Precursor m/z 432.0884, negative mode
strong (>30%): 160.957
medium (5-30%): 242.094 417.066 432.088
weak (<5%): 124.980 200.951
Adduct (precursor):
[M-H]-
Provide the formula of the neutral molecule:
C21H21Cl2N3O3
PRECURSOR_FORMULA:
C21H20Cl2N3O3-
For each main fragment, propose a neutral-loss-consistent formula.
417.066 C20H17Cl2N3O3-; 242.094 C13H12N3O2-; 160.957 C6H3Cl2O-; 124.980 C6H2ClO-
Suggested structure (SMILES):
CC(C)c1c(NC(=O)COc2cc(Cl)ccc2Cl)c(=O)n(-c2ccccc2)n1C
Putative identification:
2-(2,5-dichlorophenoxy)-N-[1-methyl-3-oxo-2-phenyl-5-(propan-2-yl)-2,3-dihydro-1H-pyrazol-4-yl]acetamide
Which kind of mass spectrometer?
Bruker timsTOF Pro 2
Which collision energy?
20/40/60 eV combined
CCS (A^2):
204.3
